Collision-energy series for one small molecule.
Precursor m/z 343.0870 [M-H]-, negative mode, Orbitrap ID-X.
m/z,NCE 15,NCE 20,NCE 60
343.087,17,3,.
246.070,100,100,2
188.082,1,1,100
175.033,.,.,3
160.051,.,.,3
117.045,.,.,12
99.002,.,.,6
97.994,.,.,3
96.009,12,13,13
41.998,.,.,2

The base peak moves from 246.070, C12H12N3OS-, at the lowest energy to 188.082, C10H10N3O-, at the highest.
1. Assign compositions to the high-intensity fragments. 246.070 C12H12N3OS-; 188.082 C10H10N3O-; 96.009 C4H2NO2-
2. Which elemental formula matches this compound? C16H16N4O3S
3. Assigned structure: CCN(C(=O)c1cccc(Nc2nccs2)c1)C1CC(=O)NC1=O
